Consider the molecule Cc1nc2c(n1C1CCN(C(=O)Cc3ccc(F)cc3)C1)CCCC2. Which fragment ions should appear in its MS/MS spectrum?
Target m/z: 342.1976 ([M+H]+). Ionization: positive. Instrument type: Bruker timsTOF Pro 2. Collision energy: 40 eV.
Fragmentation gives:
70.066(359) "C4H8N+"
79.055(26)
96.081(56) "C6H10N+"
109.045(391) "C7H6F+"
109.077(22) "C6H9N2+"
137.108(999) "C8H13N2+"
206.098(917) "C12H13FNO+"
342.199(225) "C20H25FN3O+"
